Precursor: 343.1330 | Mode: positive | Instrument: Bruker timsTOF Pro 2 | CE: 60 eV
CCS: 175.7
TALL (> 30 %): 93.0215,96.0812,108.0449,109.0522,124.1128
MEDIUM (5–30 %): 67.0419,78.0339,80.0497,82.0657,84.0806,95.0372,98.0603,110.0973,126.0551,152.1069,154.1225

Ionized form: [M+H]+. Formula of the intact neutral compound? C15H22N2O5S. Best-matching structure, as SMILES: COc1cncc(S(=O)(=O)N2CCCCC2CCCC(=O)O)c1.
